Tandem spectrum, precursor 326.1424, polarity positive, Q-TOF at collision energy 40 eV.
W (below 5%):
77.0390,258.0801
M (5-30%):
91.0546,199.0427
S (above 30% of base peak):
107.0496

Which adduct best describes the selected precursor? [M+H]+. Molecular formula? C16H23NO4S. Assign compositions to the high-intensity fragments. 199.0427 C9H11O3S+; 107.0496 C7H7O+; 91.0546 C7H7+. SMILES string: O=S(=O)(CCO)c1ccc(CNC2COC3(CCC3)C2)cc1.
